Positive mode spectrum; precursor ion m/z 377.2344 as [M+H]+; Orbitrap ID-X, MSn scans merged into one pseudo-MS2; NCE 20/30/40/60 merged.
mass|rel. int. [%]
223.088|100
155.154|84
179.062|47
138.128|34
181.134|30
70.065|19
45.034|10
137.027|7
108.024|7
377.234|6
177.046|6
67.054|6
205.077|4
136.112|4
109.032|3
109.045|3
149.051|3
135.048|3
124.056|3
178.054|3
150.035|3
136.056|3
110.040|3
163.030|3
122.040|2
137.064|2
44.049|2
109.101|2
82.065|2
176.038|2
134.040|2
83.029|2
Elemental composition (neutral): C20H29FN4O2
Can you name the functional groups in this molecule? secondary amine; aniline nitrogen; urea; benzene ring; piperidine; morpholine; pyrrolidine
Structure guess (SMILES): c1(NC(=O)N2CCC(C3CCCN3)CC2)cc(F)cc(N2CCOCC2)c1
